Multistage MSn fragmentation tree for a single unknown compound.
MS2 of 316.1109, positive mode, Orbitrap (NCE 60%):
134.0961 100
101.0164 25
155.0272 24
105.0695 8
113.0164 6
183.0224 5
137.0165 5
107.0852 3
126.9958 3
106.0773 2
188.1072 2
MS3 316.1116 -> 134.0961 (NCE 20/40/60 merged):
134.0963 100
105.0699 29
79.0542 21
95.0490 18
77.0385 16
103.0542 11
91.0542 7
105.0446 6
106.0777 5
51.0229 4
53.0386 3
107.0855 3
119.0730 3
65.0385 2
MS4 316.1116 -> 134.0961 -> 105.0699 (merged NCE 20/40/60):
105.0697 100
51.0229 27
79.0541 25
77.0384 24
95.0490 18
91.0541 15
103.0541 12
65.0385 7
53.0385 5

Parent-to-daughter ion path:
C16H18N3O2S+ -(C7H6N2O2S)-> C9H12N+ -(CH3N)-> C8H9+
Question: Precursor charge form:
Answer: [M+H]+
Question: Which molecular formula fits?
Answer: C16H17N3O2S
Question: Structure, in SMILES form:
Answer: Cc1ccc(N2CC(C(=O)Nc3nccs3)CC2=O)c(C)c1
